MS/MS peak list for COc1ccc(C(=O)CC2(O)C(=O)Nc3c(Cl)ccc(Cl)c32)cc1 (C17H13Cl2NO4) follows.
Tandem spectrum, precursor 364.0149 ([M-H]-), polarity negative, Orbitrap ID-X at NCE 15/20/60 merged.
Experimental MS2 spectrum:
213.946/100.0 <C8H2Cl2NO2->
185.952/12.5 <C7H2Cl2NO->
364.014/8.0 <C17H12Cl2NO4->
228.031/2.3
